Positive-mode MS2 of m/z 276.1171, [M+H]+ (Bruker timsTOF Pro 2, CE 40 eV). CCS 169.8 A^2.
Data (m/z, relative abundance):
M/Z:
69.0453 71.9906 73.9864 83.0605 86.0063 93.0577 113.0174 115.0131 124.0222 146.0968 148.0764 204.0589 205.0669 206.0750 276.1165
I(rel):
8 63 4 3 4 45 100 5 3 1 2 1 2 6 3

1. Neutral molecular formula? C14H17N3OS
2. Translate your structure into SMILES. c1cc(NC(=O)C(C)C)ccc1Sc1nccn1C
